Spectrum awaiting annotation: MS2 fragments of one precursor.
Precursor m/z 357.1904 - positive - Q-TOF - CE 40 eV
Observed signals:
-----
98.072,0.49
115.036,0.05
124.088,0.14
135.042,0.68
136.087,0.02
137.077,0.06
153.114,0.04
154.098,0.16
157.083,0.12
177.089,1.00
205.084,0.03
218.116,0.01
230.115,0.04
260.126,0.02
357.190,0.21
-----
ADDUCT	[M+H]+
NEUTRAL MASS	356.1824
PRECURSOR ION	C17H24F3N4O+
FRAGMENTS	230.115 C12H15F3N+; 205.084 C10H12F3O+; 177.089 C9H12F3+; 153.114 C7H13N4+; 135.042 C6H6F3+; 98.072 C4H8N3+
FORMULA	C17H23F3N4O
RDBE	7
GROUPS	amide, trifluoromethyl
SMILES	Cc1nc(C)n(C2CN(C(=O)C3C4CCC(CC4)C3C(F)(F)F)C2)n1
